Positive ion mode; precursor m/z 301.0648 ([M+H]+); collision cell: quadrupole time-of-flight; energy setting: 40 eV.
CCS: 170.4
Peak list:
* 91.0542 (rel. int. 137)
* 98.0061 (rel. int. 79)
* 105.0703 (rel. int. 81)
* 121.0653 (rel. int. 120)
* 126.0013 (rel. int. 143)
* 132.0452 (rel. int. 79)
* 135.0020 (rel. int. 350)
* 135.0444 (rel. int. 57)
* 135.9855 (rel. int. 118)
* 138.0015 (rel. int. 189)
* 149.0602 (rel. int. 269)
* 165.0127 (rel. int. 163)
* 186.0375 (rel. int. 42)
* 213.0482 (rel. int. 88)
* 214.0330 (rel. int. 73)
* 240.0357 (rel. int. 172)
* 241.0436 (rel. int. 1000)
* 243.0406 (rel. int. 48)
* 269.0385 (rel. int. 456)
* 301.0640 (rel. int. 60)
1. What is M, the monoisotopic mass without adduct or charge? 300.0569
2. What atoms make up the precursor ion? C15H13N2O3S+
3. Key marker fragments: 91.0542 = benzyl/tropylium
4. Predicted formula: C15H12N2O3S
5. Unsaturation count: 11
6. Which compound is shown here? methyl 4-({4-oxo-3H,4H-thieno[3,2-d]pyrimidin-2-yl}methyl)benzoate
7. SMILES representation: COC(=O)c1ccc(Cc2nc3ccsc3c(=O)[nH]2)cc1
